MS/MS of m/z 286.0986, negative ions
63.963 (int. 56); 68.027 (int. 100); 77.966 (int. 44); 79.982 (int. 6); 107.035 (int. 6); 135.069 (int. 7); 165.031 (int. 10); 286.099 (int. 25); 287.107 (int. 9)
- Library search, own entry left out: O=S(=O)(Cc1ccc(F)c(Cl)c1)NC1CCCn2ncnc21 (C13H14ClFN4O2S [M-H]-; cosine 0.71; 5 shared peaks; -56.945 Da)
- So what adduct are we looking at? [M-H]-
- Monoisotopic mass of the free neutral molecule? 287.1052
- Molecular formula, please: C10H17N5O3S
- Peak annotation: 135.069 C6H7N4-; 107.035 C4H3N4-; 79.982 H2NO2S-; 77.966 NO2S-; 68.027 C2H2N3-; 63.963 O2S-
- What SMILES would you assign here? O=S(=O)(NC1CCCn2ncnc21)N1CCOCC1
- Annotated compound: N-{5H,6H,7H,8H-[1,2,4]triazolo[1,5-a]pyridin-8-yl}morpholine-4-sulfonamide
- Which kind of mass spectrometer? Bruker timsTOF Pro 2
- CE: 40 eV
- CCS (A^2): 162.1
